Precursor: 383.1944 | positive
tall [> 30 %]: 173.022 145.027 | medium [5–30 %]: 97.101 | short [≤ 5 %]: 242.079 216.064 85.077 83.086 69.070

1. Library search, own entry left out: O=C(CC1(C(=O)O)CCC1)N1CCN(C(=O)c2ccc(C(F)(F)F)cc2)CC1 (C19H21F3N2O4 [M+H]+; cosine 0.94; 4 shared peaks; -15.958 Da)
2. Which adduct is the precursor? [M+H]+
3. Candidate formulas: C21H29F2O2P (-0.5 ppm), C20H25F3N2O2 (+0.8 ppm), C20H28F2N2OS (-5.0 ppm), C14H28ClFN6O3 (-6.3 ppm); 70 CHNOPSFCl formulas within 10 ppm
4. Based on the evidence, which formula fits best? C20H25F3N2O2
5. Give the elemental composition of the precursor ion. C20H26F3N2O2+
6. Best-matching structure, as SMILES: O=C(CC1CCCCC1)N1CCN(C(=O)c2cccc(C(F)(F)F)c2)CC1
7. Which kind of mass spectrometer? Bruker timsTOF Pro 2
8. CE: 60 eV
9. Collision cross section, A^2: 196.7
